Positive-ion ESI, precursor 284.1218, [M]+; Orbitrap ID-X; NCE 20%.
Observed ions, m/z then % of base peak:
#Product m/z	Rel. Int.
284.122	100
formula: C16H18N3S+
